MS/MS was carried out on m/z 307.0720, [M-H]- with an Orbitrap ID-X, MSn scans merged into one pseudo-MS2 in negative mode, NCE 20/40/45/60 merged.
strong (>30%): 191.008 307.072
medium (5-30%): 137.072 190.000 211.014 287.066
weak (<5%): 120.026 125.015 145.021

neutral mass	308.0795
formula	C15H14F2N2OS
fragments	287.066 C15H12FN2OS-; 191.008 C9H4FN2S-; 190.000 C9H3FN2S-
smiles	O=C(Nc1nc(-c2ccc(F)cc2F)cs1)C1CCCC1
name	N-[4-(2,4-difluorophenyl)-1,3-thiazol-2-yl]cyclopentanecarboxamide
